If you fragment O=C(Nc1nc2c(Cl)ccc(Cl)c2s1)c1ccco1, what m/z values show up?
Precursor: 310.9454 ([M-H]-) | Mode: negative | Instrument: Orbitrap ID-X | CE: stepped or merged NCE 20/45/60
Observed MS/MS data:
**Dominant, > 30 %** 310.945
**Intermediate, 5–30 %** 57.975,67.018,215.932,216.939
**Minor, ≤ 5 %** 41.998,92.998,201.929,217.924
